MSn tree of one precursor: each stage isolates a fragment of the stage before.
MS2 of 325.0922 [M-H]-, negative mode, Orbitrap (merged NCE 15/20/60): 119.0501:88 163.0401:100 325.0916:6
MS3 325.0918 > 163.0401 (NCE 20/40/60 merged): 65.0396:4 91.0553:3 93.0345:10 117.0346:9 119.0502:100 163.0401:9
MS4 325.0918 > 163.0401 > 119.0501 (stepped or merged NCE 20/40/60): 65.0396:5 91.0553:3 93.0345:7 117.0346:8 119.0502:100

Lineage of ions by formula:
C15H17O8- -(C6H10O5)-> C9H7O3- -(CO2)-> C8H7O-
Determine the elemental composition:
C15H18O8
Compound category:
Organooxygen compounds / Carbohydrates and carbohydrate conjugates
Enter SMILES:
O=C(O)C=Cc1ccccc1OC1OC(CO)C(O)C(O)C1O
Which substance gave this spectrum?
Melilotoside
